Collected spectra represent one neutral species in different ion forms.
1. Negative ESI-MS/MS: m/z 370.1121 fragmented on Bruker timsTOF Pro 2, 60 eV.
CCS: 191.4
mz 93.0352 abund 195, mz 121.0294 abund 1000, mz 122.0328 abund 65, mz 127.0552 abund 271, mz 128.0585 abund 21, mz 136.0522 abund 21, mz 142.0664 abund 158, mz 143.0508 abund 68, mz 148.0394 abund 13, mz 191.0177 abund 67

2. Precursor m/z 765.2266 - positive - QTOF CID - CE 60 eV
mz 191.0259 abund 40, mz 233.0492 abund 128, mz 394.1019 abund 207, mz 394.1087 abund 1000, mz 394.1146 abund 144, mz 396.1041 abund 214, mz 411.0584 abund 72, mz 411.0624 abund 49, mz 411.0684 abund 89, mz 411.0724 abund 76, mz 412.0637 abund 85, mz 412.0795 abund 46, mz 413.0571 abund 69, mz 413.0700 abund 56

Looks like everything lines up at 371.1194 from 370.1121 as [M-H]-; 371.1187 from 765.2266 as [2M+Na]+ neutral.
1. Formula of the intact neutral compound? C20H21NO4S
2. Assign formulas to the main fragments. from the [M-H]- precursor, 191.0177 C10H7O2S-, 127.0552 C10H7-, 121.0294 C7H5O2-, 93.0352 C6H5O-
3. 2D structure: COc1ccc(CCNS(=O)(=O)c2ccc3ccccc3c2)cc1OC
